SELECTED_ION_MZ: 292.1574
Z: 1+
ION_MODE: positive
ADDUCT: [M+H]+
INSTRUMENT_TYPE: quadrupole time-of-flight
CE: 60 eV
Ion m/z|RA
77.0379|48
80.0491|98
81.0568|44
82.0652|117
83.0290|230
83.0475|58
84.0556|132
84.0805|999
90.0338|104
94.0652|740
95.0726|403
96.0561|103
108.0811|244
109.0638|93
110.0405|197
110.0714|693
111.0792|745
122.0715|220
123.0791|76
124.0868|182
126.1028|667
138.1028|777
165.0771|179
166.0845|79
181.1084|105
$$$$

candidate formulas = C13H25NO4S (-1.1 ppm), C14H18FN5O (+2.0 ppm), C8H20F3N5O3 (-5.8 ppm); 16 CHNOPSFCl formulas within 10 ppm
formula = C14H18FN5O
precursor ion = C14H19FN5O+
fragments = 138.1028 C7H12N3+; 126.1028 C6H12N3+; 122.0715 C6H8N3+; 110.0714 C5H8N3+; 94.0652 C6H8N+
name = 1-(2-fluorophenyl)-3-{[4-methyl-5-(propan-2-yl)-4H-1,2,4-triazol-3-yl]methyl}urea
smiles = CC(C)c1nnc(CNC(=O)Nc2ccccc2F)n1C
